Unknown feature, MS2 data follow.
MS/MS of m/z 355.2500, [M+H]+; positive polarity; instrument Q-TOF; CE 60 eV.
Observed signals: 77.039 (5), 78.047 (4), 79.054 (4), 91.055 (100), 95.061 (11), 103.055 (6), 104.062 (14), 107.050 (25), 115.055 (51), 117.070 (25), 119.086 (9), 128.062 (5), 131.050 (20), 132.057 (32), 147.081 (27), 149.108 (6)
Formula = C21H30N4O
Smiles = COc1ccccc1C=CCNCC1CCCN(C)C1c1ccnn1C
